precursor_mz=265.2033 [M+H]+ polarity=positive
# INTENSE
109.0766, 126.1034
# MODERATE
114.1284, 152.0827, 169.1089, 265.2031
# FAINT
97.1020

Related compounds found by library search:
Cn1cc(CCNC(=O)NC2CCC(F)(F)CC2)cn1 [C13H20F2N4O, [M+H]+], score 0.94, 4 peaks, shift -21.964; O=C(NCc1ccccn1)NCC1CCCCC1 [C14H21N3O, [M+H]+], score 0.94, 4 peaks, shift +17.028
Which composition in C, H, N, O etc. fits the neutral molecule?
C14H24N4O
Any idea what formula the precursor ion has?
C14H25N4O+
Assigned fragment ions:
169.1089 C7H13N4O+, 152.0827 C7H10N3O+, 126.1034 C6H12N3+, 114.1284 C7H16N+, 109.0766 C6H9N2+
Tentative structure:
Cn1cc(CCNC(=O)NC2CCCCCC2)cn1
MS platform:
Bruker timsTOF Pro 2
CE:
20 eV
